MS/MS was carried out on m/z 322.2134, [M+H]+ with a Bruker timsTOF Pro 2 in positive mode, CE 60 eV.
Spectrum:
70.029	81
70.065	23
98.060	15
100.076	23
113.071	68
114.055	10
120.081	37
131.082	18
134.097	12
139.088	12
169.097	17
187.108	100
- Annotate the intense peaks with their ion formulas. 187.108 C8H15N2O3+; 120.081 C8H10N+; 113.071 C5H9N2O+; 100.076 C5H10NO+; 70.029 C3H4NO+
- Composition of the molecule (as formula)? C17H27N3O3
- What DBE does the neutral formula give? 6
- Structure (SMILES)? CCN(CCNC(=O)N1CCOCC1CO)c1ccccc1C
